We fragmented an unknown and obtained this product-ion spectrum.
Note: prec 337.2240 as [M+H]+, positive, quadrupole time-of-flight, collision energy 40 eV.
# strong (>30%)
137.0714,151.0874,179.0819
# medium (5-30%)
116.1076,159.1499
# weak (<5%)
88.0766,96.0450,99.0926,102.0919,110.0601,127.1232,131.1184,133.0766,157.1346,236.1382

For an [M+H]+ ion, the uncharged species has mass 337.2240 - 1.0073 = 336.2167 Da.
There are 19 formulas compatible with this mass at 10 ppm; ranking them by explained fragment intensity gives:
C17H28N4O3 +1.7 ppm, 98%
C13H24N10O +9.7 ppm, 72%
C12H29ClN8O +4.3 ppm, 40%
C10H28N10OS -0.3 ppm, 15%
The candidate C17H28N4O3 wins on explained fragment intensity; error +1.7 ppm, RDBE 6.
Main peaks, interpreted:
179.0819 C9H11N2O2+, loss of C8H18N2O
159.1499 C8H19N2O+, loss of C9H10N2O2
151.0874 C8H11N2O+, loss of C9H18N2O2
137.0714 C7H9N2O+, loss of C10H20N2O2
116.1076 C6H14NO+, loss of C11H15N3O2
99.0926 C5H11N2+, loss of C12H18N2O3
96.0450 C5H6NO+, loss of C12H23N3O2
The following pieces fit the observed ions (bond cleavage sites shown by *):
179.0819 *C(=O)CCc1c(C)nc(C)[nH]c1=O
159.1499 *N1CCCN(CCOC)CC1
151.0874 *CCc1c(C)nc(C)[nH]c1=O
137.0714 *Cc1c(C)nc(C)[nH]c1=O
Verdict: 5-{3-[4-(2-methoxyethyl)-1,4-diazepan-1-yl]-3-oxopropyl}-2,6-dimethyl-3,4-dihydropyrimidin-4-one, formula C17H28N4O3, SMILES COCCN1CCCN(C(=O)CCc2c(C)nc(C)[nH]c2=O)CC1.
